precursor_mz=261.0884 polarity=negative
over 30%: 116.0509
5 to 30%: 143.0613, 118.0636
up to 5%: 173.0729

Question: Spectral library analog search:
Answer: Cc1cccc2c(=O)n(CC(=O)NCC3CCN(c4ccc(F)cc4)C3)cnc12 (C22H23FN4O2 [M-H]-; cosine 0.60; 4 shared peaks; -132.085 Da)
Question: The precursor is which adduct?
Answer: [M-H]-
Question: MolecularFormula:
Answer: C13H14N2O4
Question: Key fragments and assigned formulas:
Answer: 173.0729 C10H9N2O-; 143.0613 C9H7N2-; 116.0509 C8H6N-
Question: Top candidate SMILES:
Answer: CC(=O)NCC(=O)N1CCc2cc(C(=O)O)ccc21
Question: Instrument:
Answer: Bruker timsTOF Pro 2
Question: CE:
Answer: 60 eV
Question: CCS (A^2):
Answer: 170.7
